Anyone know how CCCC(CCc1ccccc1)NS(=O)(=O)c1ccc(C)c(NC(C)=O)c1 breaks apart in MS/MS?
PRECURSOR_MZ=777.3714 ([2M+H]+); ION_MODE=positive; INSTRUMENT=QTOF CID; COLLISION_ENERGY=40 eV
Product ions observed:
(148.076,11) (161.133,3) (212.038,45) (229.065,100)
